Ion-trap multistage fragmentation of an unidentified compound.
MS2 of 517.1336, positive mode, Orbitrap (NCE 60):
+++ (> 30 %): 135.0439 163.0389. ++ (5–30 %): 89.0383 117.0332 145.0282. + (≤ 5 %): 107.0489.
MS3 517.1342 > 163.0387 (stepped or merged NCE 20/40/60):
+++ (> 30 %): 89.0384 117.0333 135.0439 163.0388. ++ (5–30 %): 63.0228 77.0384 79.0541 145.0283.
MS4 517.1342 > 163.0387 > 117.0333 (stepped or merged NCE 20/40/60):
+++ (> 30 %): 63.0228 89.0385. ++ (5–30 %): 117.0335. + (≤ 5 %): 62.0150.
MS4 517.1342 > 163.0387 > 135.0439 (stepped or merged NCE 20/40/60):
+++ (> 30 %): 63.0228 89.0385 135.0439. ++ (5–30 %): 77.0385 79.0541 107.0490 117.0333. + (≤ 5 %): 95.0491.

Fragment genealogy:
C25H25O12+ -(C16H18O9)-> C9H7O3+ -(CH2O2)-> C8H5O+
C25H25O12+ -(C16H18O9)-> C9H7O3+ -(CO)-> C8H7O2+
Q: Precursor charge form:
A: [M+H]+
Q: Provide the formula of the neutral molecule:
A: C25H24O12
Q: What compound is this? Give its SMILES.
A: O=C(C=Cc1ccc(O)c(O)c1)OC1CC(O)(C(=O)O)CC(OC(=O)C=Cc2ccc(O)c(O)c2)C1O
Q: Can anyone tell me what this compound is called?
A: Dicaffeoylquinic acid
